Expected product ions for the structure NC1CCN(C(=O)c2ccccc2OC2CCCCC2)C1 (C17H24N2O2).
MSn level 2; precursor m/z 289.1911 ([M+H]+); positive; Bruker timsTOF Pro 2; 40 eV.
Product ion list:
70.067 / 5%
83.087 / 3%
87.093 / 28%
93.034 / 5%
121.029 / 100%
185.097 / 4%
